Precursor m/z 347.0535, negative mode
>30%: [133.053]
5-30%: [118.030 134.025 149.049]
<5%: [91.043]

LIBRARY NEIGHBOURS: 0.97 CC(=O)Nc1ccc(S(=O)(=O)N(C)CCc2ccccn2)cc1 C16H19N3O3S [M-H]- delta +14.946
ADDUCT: [M-H]-
NEUTRAL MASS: 348.0602
FORMULA: C16H16N2O3S2
PRECURSOR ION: C16H15N2O3S2-
SMILES: S(=O)(=O)(c1ccc(NC(C)=O)cc1)N1CCSc2ccccc21
NAME: N-[4-(3,4-dihydro-2H-1,4-benzothiazine-4-sulfonyl)phenyl]acetamide
INSTRUMENT: Bruker timsTOF Pro 2
COLLISION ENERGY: 40 eV
CCS: 178.3
